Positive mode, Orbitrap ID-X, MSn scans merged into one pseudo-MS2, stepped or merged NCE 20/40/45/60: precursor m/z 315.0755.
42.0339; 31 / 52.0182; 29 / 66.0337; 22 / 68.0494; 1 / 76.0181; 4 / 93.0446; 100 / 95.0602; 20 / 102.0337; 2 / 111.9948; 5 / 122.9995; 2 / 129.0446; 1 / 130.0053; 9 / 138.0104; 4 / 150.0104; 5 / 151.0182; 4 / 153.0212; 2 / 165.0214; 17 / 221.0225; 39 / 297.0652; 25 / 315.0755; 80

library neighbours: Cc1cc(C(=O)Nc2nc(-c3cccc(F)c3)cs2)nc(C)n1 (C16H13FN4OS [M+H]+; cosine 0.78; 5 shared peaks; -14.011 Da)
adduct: [M+H]+
candidate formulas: C9H16F2N4O2S2 (-0.2 ppm), C14H11ClN6O (-0.2 ppm), C13H11N6O2P (+0.4 ppm), C12H7FN8O2 (+2.0 ppm); 38 CHNOPSFCl formulas within 5 ppm
formula: C14H11ClN6O
fragments: 297.0652 C14H10ClN6+; 221.0225 C9H6ClN4O+; 111.9948 C5H3ClN+; 95.0602 C5H7N2+; 93.0446 C5H5N2+; 76.0181 C5H2N+; 52.0182 C3H2N+
smiles: c1(-n2ccc(NC(=O)c3ccnc(C)n3)n2)ncccc1Cl
